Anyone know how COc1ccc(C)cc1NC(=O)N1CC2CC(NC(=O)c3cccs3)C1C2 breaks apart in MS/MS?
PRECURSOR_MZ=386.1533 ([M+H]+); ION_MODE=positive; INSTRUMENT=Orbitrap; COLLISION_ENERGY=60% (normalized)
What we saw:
# peak_mz,abundance,assignment
110.990,100,C5H3OS+
128.016,28,C5H6NOS+
96.080,19,C6H10N+
79.054,15,C6H7+
85.010,7,C4H5S+
94.065,7,C6H8N+
249.069,3,C12H13N2O2S+
138.091,3,C8H12NO+
123.067,2,C7H9NO+
